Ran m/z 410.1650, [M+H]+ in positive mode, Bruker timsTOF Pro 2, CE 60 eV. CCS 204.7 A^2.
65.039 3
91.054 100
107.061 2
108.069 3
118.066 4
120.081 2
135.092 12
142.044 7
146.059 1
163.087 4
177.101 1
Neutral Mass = 409.1572
Formula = C21H23N5O2S
Groups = amide, thioether, benzene ring
Smiles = c1(SC(C)C(=O)Nc2ccc(NC(C)=O)cc2)nnc(C)n1Cc1ccccc1
